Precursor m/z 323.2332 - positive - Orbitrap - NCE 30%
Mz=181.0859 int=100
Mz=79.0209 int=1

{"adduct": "[M+H]+", "neutral_mass": "322.2256", "candidate_formulas": "C18H30N2O3 (+0.9 ppm), C11H30N8OS (-1.3 ppm), C15H31FN2O4 (-2.7 ppm), C12H31N6O2P (+4.1 ppm); 8 CHNOPSFCl formulas within 5 ppm", "formula": "C18H30N2O3", "fragments": "181.0859 C10H13O3+", "smiles": "CCC(C)N1CCN(Cc2cc(OC)c(OC)c(OC)c2)CC1"}
